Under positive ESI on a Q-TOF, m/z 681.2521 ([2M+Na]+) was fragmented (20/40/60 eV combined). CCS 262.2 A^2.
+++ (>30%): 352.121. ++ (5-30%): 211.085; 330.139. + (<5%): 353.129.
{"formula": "C16H19N5OS", "precursor_ion": "C32H38N10NaO2S2+", "fragments": "352.121 C16H19N5NaOS+", "smiles": "CCn1ncnc1CSc1nccn1-c1ccc(OC)cc1C"}
